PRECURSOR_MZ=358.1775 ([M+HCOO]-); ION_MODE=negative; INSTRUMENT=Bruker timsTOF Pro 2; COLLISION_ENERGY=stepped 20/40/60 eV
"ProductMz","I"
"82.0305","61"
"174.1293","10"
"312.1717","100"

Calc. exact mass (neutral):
313.1790
Possible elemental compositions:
C18H23N3O2 (+0.9 ppm), C8H21F2N9O2 (+2.1 ppm), C12H29Cl2N5 (-2.2 ppm), C12H28ClN3O4 (+7.9 ppm), C15H27N3O2S (-9.9 ppm); 26 CHNOPSFCl formulas within 10 ppm
Which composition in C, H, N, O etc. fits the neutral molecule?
C18H23N3O2
Parent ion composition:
C19H24N3O4-
Fragment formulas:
312.1717 C18H22N3O2-; 174.1293 C12H16N-; 82.0305 C4H4NO-
Annotated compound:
2-cyclohexyl-N-[(5-methyl-1,2-oxazol-3-yl)methyl]-2-(pyridin-3-yl)acetamide
Structural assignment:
C1CCCC(C(C(=O)NCc2cc(C)on2)c2cccnc2)C1
